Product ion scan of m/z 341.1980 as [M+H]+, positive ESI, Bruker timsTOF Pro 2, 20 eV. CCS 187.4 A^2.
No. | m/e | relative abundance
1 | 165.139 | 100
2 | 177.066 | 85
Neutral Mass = 340.1899
Candidate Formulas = C19H24N4O2 (+2.3 ppm), C9H25FN10OS (-3.0 ppm), C12H29FN6S2 (+8.3 ppm), C16H25F5N2 (-9.0 ppm); 37 CHNOPSFCl formulas within 10 ppm
Formula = C19H24N4O2
Rdbe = 10
Groups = urea, pyridine
Smiles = CC(C)CN(Cc1ccccn1)C(=O)Nc1cnc2c(c1)COCC2
Name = 3-(2-methylpropyl)-1-{5H,7H,8H-pyrano[4,3-b]pyridin-3-yl}-3-[(pyridin-2-yl)methyl]urea
